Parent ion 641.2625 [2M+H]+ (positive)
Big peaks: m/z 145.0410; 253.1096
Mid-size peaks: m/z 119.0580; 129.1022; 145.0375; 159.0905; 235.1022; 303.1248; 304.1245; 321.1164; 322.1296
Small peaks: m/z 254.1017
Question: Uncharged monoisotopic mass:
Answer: 320.1273
Question: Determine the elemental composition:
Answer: C18H16N4O2
Question: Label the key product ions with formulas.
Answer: 303.1248 C18H15N4O+; 253.1096 C14H13N4O+; 159.0905 C10H11N2+; 145.0410 C8H5N2O+
Question: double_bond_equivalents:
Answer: 13
Question: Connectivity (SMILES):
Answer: O=C(Nc1ccc(NC(=O)C2CC2)cc1)c1ccc2[nH]cnc2c1
Question: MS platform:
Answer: Bruker timsTOF Pro 2
Question: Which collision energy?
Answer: 60 eV
Question: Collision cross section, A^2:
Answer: 247.0
